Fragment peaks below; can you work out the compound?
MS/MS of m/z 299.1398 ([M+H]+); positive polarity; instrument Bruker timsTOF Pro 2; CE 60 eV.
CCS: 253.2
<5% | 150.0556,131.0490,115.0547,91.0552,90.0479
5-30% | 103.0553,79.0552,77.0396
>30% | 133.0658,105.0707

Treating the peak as [M+H]+ leaves a neutral of 299.1398 - 1.0073 = 298.1325 Da.
formula_candidates=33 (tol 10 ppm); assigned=C17H18N2O3; error=+2.6 ppm; rdbe=10
How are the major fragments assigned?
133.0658 C9H9O+, loss of C8H10N2O2
105.0707 C8H9+, loss of C9H10N2O3
103.0553 C8H7+, loss of C9H12N2O3
79.0552 C6H7+, loss of C11H12N2O3
77.0396 C6H5+, loss of C11H14N2O3; phenyl
Fragment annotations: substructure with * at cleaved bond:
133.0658 *Cc1ccc2c(c1)CCO2
So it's Cc1cc(=O)c(C(=O)NCc2ccc3c(c2)CCO3)cn1C, which fits C17H18N2O3.
Be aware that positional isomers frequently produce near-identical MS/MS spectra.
